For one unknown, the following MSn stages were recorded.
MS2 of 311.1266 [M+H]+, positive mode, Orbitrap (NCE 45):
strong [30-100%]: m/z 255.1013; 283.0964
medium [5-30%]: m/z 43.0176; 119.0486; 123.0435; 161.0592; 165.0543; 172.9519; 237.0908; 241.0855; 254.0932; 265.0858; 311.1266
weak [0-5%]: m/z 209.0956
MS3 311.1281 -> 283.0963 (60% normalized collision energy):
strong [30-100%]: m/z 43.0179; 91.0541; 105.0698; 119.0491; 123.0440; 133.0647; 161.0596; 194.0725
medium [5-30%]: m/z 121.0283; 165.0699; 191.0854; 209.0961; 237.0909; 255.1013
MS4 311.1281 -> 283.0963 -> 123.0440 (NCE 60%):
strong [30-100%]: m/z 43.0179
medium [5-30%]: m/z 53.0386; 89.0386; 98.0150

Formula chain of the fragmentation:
C19H19O4+ -(C2H4)-> C17H15O4+
What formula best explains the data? C19H18O4. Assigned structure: CCOc1cc(-c2ccc(O)cc2)cc(=O)c2c(C)oc(C)c12.
